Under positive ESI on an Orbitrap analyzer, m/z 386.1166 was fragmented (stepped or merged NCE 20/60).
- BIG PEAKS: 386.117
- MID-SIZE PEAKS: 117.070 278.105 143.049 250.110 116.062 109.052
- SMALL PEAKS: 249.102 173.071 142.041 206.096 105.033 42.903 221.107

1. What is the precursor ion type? [M+H]+
2. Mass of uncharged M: 385.1096
3. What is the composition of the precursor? C19H20N3O4S+
4. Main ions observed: 278.105 C17H14N2O2+; 249.102 C16H13N2O+; 173.071 C10H9N2O+; 143.049 C10H7O+; 142.041 C10H6O+
5. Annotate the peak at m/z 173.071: C10H9N2O+
6. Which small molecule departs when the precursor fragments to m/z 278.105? C2H6NO2S
7. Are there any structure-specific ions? 105.033 = benzoyl
8. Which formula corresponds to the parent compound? C19H19N3O4S
9. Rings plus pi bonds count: 12
10. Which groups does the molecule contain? amide; sulfonamide; benzene ring; pyridine; furan
11. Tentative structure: O=C(NCc1ccnc(-c2ccco2)c1)c1ccc(S(=O)(=O)N(C)C)cc1
